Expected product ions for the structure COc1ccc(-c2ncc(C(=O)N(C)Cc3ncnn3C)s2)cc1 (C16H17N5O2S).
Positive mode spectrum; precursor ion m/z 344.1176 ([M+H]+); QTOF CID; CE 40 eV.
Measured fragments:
tall [over 30%]: 190.0330. medium [5 to 30%]: 133.0528	192.0300	218.0276.
Ion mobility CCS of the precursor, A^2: 185.9
